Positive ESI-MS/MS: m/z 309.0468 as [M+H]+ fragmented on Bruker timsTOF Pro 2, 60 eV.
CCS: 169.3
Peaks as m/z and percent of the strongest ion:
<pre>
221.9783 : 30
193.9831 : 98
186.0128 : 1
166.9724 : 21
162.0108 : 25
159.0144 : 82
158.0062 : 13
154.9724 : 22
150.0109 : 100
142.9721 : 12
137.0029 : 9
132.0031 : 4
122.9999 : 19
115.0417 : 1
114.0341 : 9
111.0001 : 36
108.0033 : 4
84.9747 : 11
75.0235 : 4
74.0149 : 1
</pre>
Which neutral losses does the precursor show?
C4H9NO (morpholine) to 221.9783
Predicted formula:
C14H13ClN2O2S
Annotation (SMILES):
O1CCN(C(=O)c2csc(-c3cccc(Cl)c3)n2)CC1
